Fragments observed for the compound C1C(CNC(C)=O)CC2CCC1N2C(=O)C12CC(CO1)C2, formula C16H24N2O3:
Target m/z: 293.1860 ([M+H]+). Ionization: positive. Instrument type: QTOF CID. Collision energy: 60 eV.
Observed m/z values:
DOMINANT (>30%):
79.054 [C6H7+], 83.049 [C5H7O+], 91.055 [C7H7+], 124.112 [C8H14N+]
INTERMEDIATE (5-30%):
77.039 [C6H5+], 82.065 [C5H8N+], 95.086 [C7H11+], 107.085 [C8H11+]
